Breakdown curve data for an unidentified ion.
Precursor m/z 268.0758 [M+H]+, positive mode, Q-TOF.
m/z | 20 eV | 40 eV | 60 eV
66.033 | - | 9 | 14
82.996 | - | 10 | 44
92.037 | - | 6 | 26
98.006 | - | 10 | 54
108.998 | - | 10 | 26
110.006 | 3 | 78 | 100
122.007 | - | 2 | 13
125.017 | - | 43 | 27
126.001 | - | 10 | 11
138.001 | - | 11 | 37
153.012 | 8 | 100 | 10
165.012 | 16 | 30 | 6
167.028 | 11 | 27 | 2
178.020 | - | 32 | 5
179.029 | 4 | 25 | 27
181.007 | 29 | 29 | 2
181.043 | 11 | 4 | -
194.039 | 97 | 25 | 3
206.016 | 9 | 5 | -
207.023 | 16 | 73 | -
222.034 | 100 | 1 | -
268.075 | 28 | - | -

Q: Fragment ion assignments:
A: 222.034 C9H8N3O2S+; 207.023 C9H7N2O2S+; 194.039 C8H8N3OS+; 181.043 C8H9N2OS+; 179.029 C8H7N2OS+; 178.020 C8H6N2OS+; 167.028 C7H7N2OS+; 165.012 C7H5N2OS+
Q: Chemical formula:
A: C11H13N3O3S
Q: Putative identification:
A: N-ethoxy-3,5-dimethyl-4-oxo-3H,4H-thieno[2,3-d]pyrimidine-6-carboxamide
Q: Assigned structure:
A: CCONC(=O)c1sc2ncn(C)c(=O)c2c1C
